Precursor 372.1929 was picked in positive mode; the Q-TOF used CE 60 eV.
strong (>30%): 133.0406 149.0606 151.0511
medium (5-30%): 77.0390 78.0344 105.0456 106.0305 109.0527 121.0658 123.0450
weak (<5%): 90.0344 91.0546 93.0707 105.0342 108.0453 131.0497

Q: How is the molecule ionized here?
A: [M+H]+
Q: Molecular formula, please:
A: C20H25N3O4
Q: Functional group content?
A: urea, benzene ring, pyridine
Q: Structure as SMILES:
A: CC(C)Oc1ccc(CNC(=O)N(C)Cc2ccc3c(c2)OCCO3)cn1
